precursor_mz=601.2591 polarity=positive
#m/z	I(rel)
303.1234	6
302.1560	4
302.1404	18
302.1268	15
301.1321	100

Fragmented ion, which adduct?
[2M+H]+
Which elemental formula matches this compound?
C17H17FN2O2
MS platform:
Bruker timsTOF Pro 2
Collision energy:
20 eV
